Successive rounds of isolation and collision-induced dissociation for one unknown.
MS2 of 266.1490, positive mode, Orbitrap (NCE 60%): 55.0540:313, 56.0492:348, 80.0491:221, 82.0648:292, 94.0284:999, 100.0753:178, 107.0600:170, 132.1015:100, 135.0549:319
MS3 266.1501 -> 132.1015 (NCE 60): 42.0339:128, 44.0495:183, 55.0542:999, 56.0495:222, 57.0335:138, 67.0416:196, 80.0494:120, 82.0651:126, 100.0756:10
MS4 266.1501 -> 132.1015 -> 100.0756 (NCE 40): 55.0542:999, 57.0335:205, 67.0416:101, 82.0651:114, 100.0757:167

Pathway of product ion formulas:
C13H20N3O3+ -(C7H6N2O)-> C6H14NO2+ -(CH4O)-> C5H10NO+
Fragmented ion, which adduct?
[M+H]+
Molecular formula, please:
C13H19N3O3
Structure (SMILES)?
COC1CC(CO)N(C(=O)c2cnc(C)nc2C)C1
